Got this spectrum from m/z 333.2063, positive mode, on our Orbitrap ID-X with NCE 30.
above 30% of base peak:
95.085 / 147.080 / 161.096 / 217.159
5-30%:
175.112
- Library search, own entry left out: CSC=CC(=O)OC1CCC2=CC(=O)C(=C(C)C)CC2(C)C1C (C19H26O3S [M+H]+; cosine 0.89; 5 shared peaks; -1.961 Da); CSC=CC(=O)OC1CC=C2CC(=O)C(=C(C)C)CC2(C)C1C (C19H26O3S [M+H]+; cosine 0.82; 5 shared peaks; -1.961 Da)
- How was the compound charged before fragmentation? [M+H]+
- Formula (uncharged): C20H28O4
- Major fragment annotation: 217.159 C15H21O+; 175.112 C12H15O+; 161.096 C11H13O+; 147.080 C10H11O+; 95.085 C7H11+
- Chemical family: Sesquiterpenoids
- SMILES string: CC(=CCO)C(=O)OC1CCC2=CC(=O)C(=C(C)C)CC2(C)C1C
